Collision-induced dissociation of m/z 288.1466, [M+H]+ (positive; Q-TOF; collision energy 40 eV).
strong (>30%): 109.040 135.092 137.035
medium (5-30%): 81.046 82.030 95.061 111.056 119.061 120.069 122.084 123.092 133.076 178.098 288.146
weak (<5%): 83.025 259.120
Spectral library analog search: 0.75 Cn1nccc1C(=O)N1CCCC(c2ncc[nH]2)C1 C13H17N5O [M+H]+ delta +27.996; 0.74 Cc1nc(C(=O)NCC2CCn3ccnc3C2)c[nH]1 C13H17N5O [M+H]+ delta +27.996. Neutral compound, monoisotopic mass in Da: 287.1382. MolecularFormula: C14H17N5O2. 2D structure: n1nc(C(=O)N2CCCC(c3ncc[nH]3)C2)ccc1OC.
